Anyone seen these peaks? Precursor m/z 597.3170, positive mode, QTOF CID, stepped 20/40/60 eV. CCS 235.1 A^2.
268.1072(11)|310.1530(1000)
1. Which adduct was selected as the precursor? [2M+Na]+
2. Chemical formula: C16H21N3O2
3. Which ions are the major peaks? 310.1530 C16H21N3NaO2+
4. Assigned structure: CCc1ccccc1NC(=O)CCc1nc(C(C)C)no1
